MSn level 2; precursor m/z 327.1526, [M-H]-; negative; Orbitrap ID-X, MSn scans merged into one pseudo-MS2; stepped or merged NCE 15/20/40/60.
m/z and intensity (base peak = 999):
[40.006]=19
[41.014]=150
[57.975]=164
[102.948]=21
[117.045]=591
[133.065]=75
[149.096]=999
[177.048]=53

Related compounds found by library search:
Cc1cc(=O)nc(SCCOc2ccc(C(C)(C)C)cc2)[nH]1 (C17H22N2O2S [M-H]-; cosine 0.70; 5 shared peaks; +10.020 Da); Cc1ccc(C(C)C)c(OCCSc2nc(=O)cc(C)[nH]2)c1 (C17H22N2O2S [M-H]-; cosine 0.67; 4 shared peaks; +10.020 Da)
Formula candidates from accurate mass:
C16H22F2N2O3 (+0.1 ppm), C11H20N8O4 (-2.7 ppm), C19H24N2OS (-3.2 ppm); 22 CHNOPSFCl formulas within 5 ppm
Suggest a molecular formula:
C19H24N2OS
Major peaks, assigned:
177.048 C9H9N2S-, 149.096 C10H13O-, 133.065 C9H9O-, 57.975 CNS-
Annotated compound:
1-[2-(4-tert-butylphenoxy)ethyl]-3-phenylthiourea
Report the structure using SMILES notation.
CC(C)(C)c1ccc(OCCNC(=S)Nc2ccccc2)cc1
